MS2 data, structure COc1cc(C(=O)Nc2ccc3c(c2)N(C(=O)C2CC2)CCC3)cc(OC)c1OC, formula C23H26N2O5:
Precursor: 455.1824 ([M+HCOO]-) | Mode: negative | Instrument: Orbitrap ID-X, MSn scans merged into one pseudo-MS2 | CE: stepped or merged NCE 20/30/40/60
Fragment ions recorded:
abundant, over 30%: 379.1299	409.1769
less abundant, 5 to 30%: 137.0237	364.1060
low abundance, up to 5%: 44.9977	109.0288	135.0318	152.0471	335.1040	337.0422	361.1195	378.1216	393.1456	394.1534
